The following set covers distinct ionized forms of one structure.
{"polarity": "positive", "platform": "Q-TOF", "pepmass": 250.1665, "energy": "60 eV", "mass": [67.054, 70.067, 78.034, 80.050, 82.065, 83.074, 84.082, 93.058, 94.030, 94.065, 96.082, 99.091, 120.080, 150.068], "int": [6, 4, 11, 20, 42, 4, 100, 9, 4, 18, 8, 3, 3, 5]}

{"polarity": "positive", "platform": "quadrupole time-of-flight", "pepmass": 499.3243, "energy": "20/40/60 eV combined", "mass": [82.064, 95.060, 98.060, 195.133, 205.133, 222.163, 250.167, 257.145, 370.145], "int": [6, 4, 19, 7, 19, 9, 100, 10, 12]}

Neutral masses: 249.1592 from 250.1665 as [M+H]+; 249.1585 from 499.3243 as [2M+H]+.
Candidate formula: C12H19N5O. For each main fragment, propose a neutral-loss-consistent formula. from the [M+H]+ precursor, 94.065 C6H8N+; 84.082 C5H10N+; 82.065 C5H8N+; 80.050 C5H6N+; 78.034 C5H4N+. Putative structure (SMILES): NC1CCCN(C(=O)Cn2cc(C3CC3)nn2)C1.
